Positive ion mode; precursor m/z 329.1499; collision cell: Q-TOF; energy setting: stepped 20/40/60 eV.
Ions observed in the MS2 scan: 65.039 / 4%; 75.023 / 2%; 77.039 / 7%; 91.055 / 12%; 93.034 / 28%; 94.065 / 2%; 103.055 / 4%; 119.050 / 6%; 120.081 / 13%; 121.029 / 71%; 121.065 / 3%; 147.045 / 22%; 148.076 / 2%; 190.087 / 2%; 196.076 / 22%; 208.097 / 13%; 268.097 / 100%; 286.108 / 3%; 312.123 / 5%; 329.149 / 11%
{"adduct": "[M+H]+", "precursor_ion": "C18H21N2O4+", "formula": "C18H20N2O4", "smiles": "CC(Oc1cccc(C(=O)NCCO)c1)C(=O)Nc1ccccc1", "name": "N-(2-hydroxyethyl)-3-[1-(phenylcarbamoyl)ethoxy]benzamide"}
